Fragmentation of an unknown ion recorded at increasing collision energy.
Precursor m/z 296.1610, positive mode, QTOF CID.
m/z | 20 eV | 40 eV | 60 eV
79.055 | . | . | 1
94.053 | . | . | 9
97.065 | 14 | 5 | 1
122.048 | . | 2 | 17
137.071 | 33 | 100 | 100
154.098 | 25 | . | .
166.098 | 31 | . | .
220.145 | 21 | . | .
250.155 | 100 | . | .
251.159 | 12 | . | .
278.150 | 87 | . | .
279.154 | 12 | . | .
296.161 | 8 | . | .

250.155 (C13H20N3O2+) rules the low-energy spectrum, and 137.071 (C7H9N2O+) rules the high-energy one.
By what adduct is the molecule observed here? [M+H]+
Major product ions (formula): 278.150 C14H20N3O3+; 250.155 C13H20N3O2+; 220.145 C12H18N3O+; 166.098 C8H12N3O+; 154.098 C7H12N3O+; 137.071 C7H9N2O+; 122.048 C6H6N2O+; 97.065 C6H9O+
Anyone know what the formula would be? C14H21N3O4
Structure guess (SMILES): CC(C)c1cc(C(=O)NCC2(C(=O)O)CCOCC2)n[nH]1
